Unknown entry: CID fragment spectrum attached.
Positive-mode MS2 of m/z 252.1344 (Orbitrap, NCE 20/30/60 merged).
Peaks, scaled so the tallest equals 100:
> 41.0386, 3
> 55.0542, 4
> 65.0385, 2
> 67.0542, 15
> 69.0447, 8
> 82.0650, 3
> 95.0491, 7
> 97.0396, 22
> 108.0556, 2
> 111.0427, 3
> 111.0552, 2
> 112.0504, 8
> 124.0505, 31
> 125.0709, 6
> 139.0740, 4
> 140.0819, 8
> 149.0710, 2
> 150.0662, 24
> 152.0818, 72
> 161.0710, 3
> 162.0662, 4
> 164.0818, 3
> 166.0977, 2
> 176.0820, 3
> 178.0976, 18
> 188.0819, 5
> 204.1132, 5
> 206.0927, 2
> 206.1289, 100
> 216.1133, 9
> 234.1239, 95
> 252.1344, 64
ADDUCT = [M+H]+
FORMULA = C12H17N3O3
GROUPS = carboxylic acid, piperidine
SMILES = CCn1ccnc(N2CCC(C(=O)O)CC2)c1=O
